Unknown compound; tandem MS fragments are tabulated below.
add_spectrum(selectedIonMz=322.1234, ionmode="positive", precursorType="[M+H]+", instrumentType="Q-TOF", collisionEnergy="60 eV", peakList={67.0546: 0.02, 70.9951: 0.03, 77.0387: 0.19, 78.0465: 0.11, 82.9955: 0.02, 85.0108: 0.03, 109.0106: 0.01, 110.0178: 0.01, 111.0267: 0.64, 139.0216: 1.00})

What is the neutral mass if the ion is [M+H]+? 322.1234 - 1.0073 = 321.1161 Da.
Formula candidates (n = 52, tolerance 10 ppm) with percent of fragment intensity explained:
C10H14F3N7O2 +0.1 ppm, 100%
C13H16FN7S -3.3 ppm, 100%
C15H19N3O3S +4.4 ppm, 100%
Tie-break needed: C15H19N3O3S = C10H14F3N7O2 on fragment coverage. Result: C15H19N3O3S (+4.4 ppm, RDBE 8).
Sub-formulas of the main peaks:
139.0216 C7H7OS+, loss of C8H13N3O2
111.0267 C6H7S+, loss of C9H13N3O3
Bond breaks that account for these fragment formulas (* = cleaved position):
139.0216 *C(=O)c1cc(C)sc1C
111.0267 *c1cc(C)sc1C
Identified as COC1CC(c2nc(C)no2)N(C(=O)c2cc(C)sc2C)C1 (molecular formula C15H19N3O3S).
